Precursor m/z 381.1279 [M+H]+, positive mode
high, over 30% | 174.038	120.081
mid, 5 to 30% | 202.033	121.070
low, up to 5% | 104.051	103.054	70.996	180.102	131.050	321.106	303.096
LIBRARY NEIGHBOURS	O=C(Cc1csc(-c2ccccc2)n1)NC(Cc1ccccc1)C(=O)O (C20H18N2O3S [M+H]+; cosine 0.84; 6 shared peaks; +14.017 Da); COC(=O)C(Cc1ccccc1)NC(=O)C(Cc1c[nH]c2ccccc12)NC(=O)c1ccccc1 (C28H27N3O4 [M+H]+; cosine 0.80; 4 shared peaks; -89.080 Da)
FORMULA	C21H20N2O3S
FRAGMENTS	202.033 C11H8NOS+, 174.038 C10H8NS+, 120.081 C8H10N+, 103.054 C8H7+
DIAGNOSTIC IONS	120.081 = phenylalanine immonium
SMILES	COC(=O)C(Cc1ccccc1)NC(=O)Cc1csc(-c2ccccc2)n1
INSTRUMENT	Bruker timsTOF Pro 2
COLLISION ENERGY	40 eV
CCS	188.3
